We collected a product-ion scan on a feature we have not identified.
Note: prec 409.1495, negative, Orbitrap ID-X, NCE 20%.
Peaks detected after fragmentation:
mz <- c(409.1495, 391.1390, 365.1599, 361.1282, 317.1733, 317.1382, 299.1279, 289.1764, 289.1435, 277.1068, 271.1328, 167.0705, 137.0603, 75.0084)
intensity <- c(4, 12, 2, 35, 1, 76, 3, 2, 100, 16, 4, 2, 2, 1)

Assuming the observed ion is [M-H]-, M is 409.1495 + 1.0073 = 410.1568 Da.
Tolerance 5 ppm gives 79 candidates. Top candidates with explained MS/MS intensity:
C14H27N4O8P +0.3 ppm, 95%
C14H27FN6O3S2 -0.6 ppm, 99%
C14H19FN10O4 -1.7 ppm, 99%
C20H26O9 -2.2 ppm, 99%
Rather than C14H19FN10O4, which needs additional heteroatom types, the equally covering C20H26O9 is selected (-2.2 ppm, RDBE 8).
Fragment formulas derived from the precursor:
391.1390 C20H23O8-, loss of water (H2O)
361.1282 C19H21O7-, loss of CH4O2
317.1382 C18H21O5-, loss of C2H4O4
289.1435 C17H21O4-, loss of C3H4O5
277.1068 C15H17O5-, loss of C5H8O4
271.1328 C17H19O3-, loss of C3H6O6
The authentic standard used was 13,21-dihydroeurycomanone, C20H26O9, SMILES CC1=CC(=O)C(O)C2(C)C1CC1OC(=O)C(O)C3(O)C(C)C(O)C4(O)OCC13C42.
Biosynthetic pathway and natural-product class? Terpenoids / Triterpenoids / Quassinoids
source_family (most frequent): Simaroubaceae
